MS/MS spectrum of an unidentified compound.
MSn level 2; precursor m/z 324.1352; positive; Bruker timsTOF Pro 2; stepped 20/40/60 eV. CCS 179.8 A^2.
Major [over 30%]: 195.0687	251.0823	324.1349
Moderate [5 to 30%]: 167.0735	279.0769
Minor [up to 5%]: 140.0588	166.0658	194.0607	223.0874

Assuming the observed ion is [M+H]+, M is 324.1352 - 1.0073 = 323.1279 Da.
Accurate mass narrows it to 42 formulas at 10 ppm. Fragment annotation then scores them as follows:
C9H19FN7O3P +2.5 ppm, 100%
C18H17N3O3 +2.9 ppm, 100%
C10H21N5O5S +4.9 ppm, 100%
C12H18N7O2P +6.1 ppm, 100%
C11H14FN9O2 +7.7 ppm, 100%
Fragment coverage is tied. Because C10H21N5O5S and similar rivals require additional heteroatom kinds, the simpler C18H17N3O3 is chosen (+2.9 ppm; RDBE 12).
Peak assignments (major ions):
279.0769 C16H11N2O3+, loss of dimethylamine or ethylamine (C2H7N)
251.0823 C15H11N2O2+, loss of C3H7NO
195.0687 C13H9NO+, loss of C5H9N2O2
167.0735 C12H9N+, loss of C6H9N2O3
166.0658 C12H8N+, loss of C6H10N2O3
Fragment-to-structure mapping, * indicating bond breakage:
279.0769 *C(=O)CNC(=O)c1cc(-c2ccco2)nc2ccccc12
251.0823 *CNC(=O)c1cc(-c2ccco2)nc2ccccc12
195.0687 *c1cc(-c2ccco2)nc2ccccc12
The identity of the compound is CN(C)C(=O)CNC(=O)c1cc(-c2ccco2)nc2ccccc12, formula C18H17N3O3.
